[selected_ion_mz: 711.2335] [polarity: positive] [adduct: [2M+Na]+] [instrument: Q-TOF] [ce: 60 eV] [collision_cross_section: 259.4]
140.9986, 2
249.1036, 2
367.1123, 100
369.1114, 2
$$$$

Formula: C15H24N2O3S2
Fragments: 367.1123 C15H24N2NaO3S2+
Smiles: CCCN(C(=O)c1csc(C(C)(C)C)n1)C1CCS(=O)(=O)C1
